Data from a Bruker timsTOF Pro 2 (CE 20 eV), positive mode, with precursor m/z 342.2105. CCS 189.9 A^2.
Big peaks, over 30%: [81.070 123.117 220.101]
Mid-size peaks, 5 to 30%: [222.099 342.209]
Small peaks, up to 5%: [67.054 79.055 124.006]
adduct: [M+H]+
formula: C18H31NO3S
smiles: CC(NC(=O)CS(=O)(=O)CC1CCCCC1)C1CC2CCC1C2
